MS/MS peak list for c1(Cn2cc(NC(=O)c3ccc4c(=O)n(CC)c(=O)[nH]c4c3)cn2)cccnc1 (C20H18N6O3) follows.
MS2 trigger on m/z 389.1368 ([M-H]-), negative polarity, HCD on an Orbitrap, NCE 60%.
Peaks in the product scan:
- dominant: 41.9981	75.0236	107.0123	108.0202	188.0593	275.0950	296.0801
- intermediate: 163.0513	183.0437	189.0670	199.0627	226.0501
